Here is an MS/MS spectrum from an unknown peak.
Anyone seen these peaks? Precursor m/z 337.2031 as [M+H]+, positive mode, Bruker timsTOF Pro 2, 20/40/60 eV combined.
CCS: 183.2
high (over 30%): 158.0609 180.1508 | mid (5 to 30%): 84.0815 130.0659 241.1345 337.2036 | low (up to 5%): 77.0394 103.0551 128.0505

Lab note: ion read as [M+H]+, so M = 337.2031 - 1.0073 = 336.1958 Da.
Accurate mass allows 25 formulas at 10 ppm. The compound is C20H24N4O (+2.4 ppm, 11 rings plus double bonds).
Fragment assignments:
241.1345 C15H17N2O+, loss of C5H8N2
180.1508 C10H18N3+, loss of C10H7NO
158.0609 C10H8NO+, loss of C10H17N3
130.0659 C9H8N+, loss of C11H17N3O; indolylmethyl (quinolinium)
84.0815 C5H10N+, loss of C15H15N3O
Substructures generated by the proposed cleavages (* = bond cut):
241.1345 *CC1CCCN1C(=O)c1c(C)[nH]c2ccccc12
180.1508 *N1CCCC1Cn1nc(C)cc1C
158.0609 *C(=O)c1c(C)[nH]c2ccccc12
130.0659 *c1c(C)[nH]c2ccccc12
In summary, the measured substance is Cc1cc(C)n(CC2CCCN2C(=O)c2c(C)[nH]c3ccccc23)n1, of composition C20H24N4O.
